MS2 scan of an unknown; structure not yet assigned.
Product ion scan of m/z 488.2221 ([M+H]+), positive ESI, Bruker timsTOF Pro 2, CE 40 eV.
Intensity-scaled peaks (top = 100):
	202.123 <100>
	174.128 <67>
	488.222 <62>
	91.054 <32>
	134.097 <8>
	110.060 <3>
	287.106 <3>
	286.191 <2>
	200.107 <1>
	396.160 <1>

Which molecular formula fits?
C25H33N3O5S
Any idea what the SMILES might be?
COc1ccc(OC)c(S(=O)(=O)N2CCN(C(=O)C3CCCN(Cc4ccccc4)C3)CC2)c1
